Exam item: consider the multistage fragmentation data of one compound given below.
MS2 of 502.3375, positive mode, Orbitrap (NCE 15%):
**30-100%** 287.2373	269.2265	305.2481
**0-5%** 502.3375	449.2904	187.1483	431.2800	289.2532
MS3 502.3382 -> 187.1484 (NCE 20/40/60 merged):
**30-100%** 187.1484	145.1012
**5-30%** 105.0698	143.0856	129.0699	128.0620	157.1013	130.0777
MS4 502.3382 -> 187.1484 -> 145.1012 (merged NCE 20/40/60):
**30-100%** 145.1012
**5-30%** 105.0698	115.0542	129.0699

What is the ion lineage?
C26H48NO8+ -(C12H29NO8)-> C14H19+ -(C3H6)-> C11H13+
PRECURSOR_TYPE: [M+NH4]+
Based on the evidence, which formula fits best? C26H44O8
What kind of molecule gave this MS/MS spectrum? Terpene glycosides
From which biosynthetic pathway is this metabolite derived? Terpenoids; Diterpenoids; Labdane diterpenoids
Proposed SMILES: C12(C)CCC(O)C(C)(C)C1CC(OC1OC(CO)C(O)C(O)C1O)C(=C)C2CCC(C)=CCO
